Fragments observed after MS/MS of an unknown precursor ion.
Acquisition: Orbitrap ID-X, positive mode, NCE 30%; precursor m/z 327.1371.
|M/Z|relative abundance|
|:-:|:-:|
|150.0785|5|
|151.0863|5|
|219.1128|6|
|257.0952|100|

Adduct [M+H]+ -> M = 327.1371 - 1.0073 = 326.1298 Da
Even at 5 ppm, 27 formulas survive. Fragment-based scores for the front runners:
C15H22N2O4S -0.6 ppm, 100%
C13H16F2N6O2 -1.4 ppm, 100%
C16H15FN6O +2.1 ppm, 95%
C9H23N6O3PS +2.5 ppm, 100%
C15H20ClFN4O -3.5 ppm, 100%
Both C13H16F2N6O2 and C15H22N2O4S rationalize the MS/MS pattern to the same extent, and the correct formula is C15H22N2O4S (-0.6 ppm, RDBE 6).
Fragment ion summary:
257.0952 C11H17N2O3S+, loss of C4H6O
219.1128 C12H15N2O2+, loss of C3H8O2S
151.0863 C8H11N2O+, loss of C7H12O3S
150.0785 C8H10N2O+, loss of C7H13O3S
Answer: C15H22N2O4S, CC(C)S(=O)(=O)Nc1ccc2c(c1)OCC(C)(C)C(=O)N2C
